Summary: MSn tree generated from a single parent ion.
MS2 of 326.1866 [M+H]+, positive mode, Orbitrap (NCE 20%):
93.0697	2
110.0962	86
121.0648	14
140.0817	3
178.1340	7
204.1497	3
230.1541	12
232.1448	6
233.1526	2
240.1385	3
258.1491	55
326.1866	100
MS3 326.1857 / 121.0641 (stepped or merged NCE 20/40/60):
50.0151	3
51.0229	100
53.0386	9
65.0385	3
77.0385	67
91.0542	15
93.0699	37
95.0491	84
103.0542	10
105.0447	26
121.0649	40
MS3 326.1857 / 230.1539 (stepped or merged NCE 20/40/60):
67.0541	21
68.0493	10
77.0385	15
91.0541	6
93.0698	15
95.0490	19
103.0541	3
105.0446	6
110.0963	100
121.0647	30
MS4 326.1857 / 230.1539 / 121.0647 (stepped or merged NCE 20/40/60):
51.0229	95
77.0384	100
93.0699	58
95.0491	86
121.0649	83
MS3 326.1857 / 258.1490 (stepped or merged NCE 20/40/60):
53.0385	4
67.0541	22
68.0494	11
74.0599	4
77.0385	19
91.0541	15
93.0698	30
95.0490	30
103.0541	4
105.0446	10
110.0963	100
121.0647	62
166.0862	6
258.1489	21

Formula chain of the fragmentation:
C19H24N3O2+, minus C11H15N3O gives C8H9O+
C19H24N3O2+, minus C4H4N2O gives C15H20NO+, minus C7H11N gives C8H9O+
C19H24N3O2+, minus C3H4N2 gives C16H20NO2+
Q: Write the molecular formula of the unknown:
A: C19H23N3O2
Q: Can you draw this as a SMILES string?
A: CC(Oc1ccccc1)C(=O)N1C2CCC1CC(n1cccn1)C2
